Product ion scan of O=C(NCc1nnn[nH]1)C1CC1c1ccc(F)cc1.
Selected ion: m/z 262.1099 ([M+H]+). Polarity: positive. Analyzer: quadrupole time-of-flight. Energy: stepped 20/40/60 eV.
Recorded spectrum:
**Medium, 5-30%** 109.046 / 125.039 / 133.046 / 173.052
**Large, 30-100%** 115.055 / 135.061 / 145.046 / 163.056
